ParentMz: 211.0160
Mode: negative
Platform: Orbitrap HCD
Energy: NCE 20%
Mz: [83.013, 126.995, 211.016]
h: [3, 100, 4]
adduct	[M-H]-
neutral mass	212.0240
formula	C10H9ClO3
fragments	126.995 C6H4ClO-
smiles	O=C(O)C1(Oc2ccc(Cl)cc2)CC1
